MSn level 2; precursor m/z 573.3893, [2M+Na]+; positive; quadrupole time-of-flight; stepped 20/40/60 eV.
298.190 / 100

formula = C16H25N3O
